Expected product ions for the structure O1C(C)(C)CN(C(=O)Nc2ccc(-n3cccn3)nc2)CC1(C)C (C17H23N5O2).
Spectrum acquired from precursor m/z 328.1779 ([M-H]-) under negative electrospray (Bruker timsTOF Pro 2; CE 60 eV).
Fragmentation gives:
M/Z: 65.014; 71.050; 107.049; 126.091; 132.057; 134.034; 158.034; 158.060; 159.066
Intensity: 8; 9; 15; 17; 5; 21; 84; 92; 100
annotation: C3HN2-; C4H7O-; C7H7O-; C7H12NO-; C7H6N3-; C6H4N3O-; -; -; C8H7N4-
